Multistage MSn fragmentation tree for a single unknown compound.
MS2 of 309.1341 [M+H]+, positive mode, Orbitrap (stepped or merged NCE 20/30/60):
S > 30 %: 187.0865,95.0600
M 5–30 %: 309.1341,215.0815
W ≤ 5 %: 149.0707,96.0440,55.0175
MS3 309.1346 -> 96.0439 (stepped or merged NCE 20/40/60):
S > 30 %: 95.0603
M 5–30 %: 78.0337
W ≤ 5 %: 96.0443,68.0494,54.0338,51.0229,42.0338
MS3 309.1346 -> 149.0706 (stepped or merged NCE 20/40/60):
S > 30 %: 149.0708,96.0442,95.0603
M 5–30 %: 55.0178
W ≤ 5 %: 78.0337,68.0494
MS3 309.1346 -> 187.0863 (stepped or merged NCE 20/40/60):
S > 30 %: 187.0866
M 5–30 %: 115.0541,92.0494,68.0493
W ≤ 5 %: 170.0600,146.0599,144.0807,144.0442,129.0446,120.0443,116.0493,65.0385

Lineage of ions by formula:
C17H17N4O2+ -(C9H8N2O)-> C8H9N2O+
C17H17N4O2+ -(C6H6N2O)-> C11H11N2O+
Based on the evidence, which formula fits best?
C17H16N4O2
Identify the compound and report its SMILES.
O=C(CCCc1nc(=O)c2ccccc2[nH]1)Nc1ccncc1
